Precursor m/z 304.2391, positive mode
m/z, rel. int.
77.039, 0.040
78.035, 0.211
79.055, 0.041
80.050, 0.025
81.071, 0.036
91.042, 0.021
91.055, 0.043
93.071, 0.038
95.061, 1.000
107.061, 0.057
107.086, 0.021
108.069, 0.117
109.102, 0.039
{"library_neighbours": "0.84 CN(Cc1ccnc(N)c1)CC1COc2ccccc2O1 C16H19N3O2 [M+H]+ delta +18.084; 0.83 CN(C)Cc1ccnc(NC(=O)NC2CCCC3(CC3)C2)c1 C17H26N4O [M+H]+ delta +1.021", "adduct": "[M+H]+", "formula": "C18H29N3O", "smiles": "CC(CC(=O)Nc1cc(CN(C)C)ccn1)C1CCCCC1", "name": "3-cyclohexyl-N-{4-[(dimethylamino)methyl]pyridin-2-yl}butanamide", "instrument": "Bruker timsTOF Pro 2", "collision_energy": "60 eV", "ccs": "186.9"}
